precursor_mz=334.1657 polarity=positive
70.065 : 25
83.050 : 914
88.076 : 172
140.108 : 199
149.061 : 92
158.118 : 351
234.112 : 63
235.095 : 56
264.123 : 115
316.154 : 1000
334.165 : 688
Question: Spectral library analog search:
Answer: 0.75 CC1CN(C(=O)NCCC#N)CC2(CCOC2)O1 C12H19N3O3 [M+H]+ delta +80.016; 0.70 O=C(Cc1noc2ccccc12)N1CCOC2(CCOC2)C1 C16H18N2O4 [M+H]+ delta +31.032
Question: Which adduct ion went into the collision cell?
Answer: [M+H]+
Question: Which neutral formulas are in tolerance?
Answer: C18H23NO5 (+2.4 ppm), C19H24FNOS (+6.5 ppm), C16H22F3NO3 (+9.7 ppm); 34 CHNOPSFCl formulas within 10 ppm
Question: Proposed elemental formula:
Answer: C18H23NO5
Question: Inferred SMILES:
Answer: CC1CN(C(=O)CCc2ccc(C(=O)O)cc2)CC2(CCOC2)O1
Question: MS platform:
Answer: Bruker timsTOF Pro 2
Question: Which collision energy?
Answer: 20 eV
Question: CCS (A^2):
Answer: 181.4
